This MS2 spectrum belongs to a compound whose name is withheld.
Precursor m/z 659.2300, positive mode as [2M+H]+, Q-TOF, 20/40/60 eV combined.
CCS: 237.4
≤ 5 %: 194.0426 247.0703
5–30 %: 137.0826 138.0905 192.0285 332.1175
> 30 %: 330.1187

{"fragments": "330.1187 C16H17FN5S+, 192.0285 C10H7FNS+, 137.0826 C6H9N4+", "formula": "C16H16FN5S", "groups": "tertiary amine; benzene ring; thiazole; aryl fluoride", "smiles": "Cc1nnc2n1CCN(Cc1csc(-c3ccc(F)cc3)n1)C2"}
